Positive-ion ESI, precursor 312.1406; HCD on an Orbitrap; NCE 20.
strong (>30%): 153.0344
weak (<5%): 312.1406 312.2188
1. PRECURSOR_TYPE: [M+H-H2O]+
2. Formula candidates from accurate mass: C14H23F4NOS (+0.7 ppm), C9H21F2N7O2S (-2.0 ppm), C13H22F3NO5 (-3.4 ppm), C19H20FNO3 (+3.5 ppm), C12H28NO5PS (+4.0 ppm); 24 CHNOPSFCl formulas within 5 ppm
3. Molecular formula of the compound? C19H20FNO3
4. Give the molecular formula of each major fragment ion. 153.0344 C8H6FO2+
5. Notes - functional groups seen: amide; alcohol; methoxy; benzene ring; aryl fluoride
6. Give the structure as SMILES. COc1ccc(C(=O)NCC(O)(c2ccccc2)C2CC2)cc1F
7. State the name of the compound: N-(2-cyclopropyl-2-hydroxy-2-phenylethyl)-3-fluoro-4-methoxybenzamide
